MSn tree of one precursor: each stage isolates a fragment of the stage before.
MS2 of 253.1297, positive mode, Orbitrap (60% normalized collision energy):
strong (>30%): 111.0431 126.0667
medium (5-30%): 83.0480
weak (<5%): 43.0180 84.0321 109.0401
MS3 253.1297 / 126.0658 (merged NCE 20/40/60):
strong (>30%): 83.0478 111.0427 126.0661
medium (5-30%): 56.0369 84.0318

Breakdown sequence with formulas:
C11H17N4O3+, minus C6H9NO2 gives C5H8N3O+
1. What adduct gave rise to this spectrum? [M+H]+
2. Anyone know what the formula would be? C11H16N4O3
3. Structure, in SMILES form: COc1cncnc1NC(=O)NC1(C)CCOC1
